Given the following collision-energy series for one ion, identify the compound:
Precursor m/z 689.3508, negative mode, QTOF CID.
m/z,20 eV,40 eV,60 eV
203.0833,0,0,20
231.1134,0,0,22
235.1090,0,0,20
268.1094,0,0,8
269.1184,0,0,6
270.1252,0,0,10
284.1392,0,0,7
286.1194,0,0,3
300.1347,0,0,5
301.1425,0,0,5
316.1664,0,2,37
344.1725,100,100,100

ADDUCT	[2M-H]-
FRAGMENTS	344.1725 C17H22N5O3-, 235.1090 C12H15N2O3-, 231.1134 C13H15N2O2-, 203.0833 C11H11N2O2-
FORMULA	C17H23N5O3
SMILES	COC1CN(C(=O)c2cc(O)nc(C(C)C)c2)CC1c1cn(C)nn1
NAME	4-[(3S,4S)-3-methoxy-4-(1-methyl-1H-1,2,3-triazol-4-yl)pyrrolidine-1-carbonyl]-6-(propan-2-yl)pyridin-2-ol
